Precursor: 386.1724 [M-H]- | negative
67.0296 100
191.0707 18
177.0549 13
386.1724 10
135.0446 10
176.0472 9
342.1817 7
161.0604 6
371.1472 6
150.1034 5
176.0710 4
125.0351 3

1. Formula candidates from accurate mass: C20H25N3O5 (+0.7 ppm), C23H24F3NO (-3.4 ppm), C21H26FN3OS (+4.2 ppm); 38 CHNOPSFCl formulas within 5 ppm
2. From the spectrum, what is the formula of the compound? C20H25N3O5
3. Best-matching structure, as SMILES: c1nn(C2CCN(C(=O)CCc3cccc(OC)c3OC)CC2)cc1C(=O)O
4. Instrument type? Orbitrap ID-X
5. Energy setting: NCE 30
